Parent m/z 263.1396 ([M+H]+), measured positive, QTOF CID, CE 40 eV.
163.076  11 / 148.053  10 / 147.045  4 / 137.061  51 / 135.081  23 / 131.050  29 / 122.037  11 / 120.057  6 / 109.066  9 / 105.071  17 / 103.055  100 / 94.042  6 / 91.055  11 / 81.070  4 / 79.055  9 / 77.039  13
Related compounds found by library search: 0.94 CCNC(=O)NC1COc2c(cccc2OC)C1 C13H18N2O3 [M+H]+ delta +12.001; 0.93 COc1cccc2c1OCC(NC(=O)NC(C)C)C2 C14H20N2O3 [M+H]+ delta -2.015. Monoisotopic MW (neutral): 262.1317. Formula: C14H18N2O3. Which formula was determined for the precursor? C14H19N2O3+. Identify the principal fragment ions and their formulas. 137.061 C8H9O2+, 131.050 C9H7O+, 103.055 C8H7+. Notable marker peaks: 91.055 = benzyl/tropylium, 77.039 = phenyl. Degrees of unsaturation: 7. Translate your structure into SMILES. O1CC(NC(=O)NCC=C)Cc2cccc(OC)c21.
